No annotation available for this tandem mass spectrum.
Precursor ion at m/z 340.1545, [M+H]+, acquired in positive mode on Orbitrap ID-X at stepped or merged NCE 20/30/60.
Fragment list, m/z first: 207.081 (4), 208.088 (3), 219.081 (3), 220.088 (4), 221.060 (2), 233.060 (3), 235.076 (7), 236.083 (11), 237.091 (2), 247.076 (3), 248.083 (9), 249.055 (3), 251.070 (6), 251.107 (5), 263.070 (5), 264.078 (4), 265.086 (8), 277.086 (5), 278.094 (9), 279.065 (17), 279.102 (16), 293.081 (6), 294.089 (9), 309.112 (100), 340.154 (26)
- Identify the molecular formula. C20H21NO4
- Functional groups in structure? methoxy; tertiary amine; benzene ring
- What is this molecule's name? Crebanine
- Candidate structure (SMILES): c12c3c(cc4c1C(Cc1c-2ccc(OC)c1OC)N(C)CC4)OCO3
- Genus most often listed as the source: Stephania
